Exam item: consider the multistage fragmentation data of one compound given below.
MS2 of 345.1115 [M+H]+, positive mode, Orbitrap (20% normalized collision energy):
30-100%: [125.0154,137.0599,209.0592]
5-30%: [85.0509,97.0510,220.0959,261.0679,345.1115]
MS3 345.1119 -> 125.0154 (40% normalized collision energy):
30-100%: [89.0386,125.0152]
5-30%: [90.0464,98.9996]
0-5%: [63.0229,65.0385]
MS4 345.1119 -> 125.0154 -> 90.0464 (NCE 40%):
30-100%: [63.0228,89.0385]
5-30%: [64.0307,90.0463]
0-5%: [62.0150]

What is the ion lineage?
C17H18ClN4O2+ -(C10H12N4O2)-> C7H6Cl+ -(Cl)-> C7H6+
Identify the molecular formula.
C17H17ClN4O2
Which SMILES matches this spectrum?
COc1cccc(CNc2ncn[nH]2)c1OCc1ccc(Cl)cc1
